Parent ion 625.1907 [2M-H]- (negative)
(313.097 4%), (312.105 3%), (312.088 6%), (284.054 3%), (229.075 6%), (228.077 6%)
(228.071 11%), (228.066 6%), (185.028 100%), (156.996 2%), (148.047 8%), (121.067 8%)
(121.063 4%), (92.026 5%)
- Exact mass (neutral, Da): 313.0984
- State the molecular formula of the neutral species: C14H19NO5S
- Total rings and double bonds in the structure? 6
- Which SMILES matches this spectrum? CCOc1cccc(S(=O)(=O)N(CC)C2(C(=O)O)CC2)c1
- Compound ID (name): 1-(N-ethyl-3-ethoxybenzenesulfonamido)cyclopropane-1-carboxylic acid
- Instrument: Bruker timsTOF Pro 2
- CE: 60 eV
- CCS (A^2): 230.7
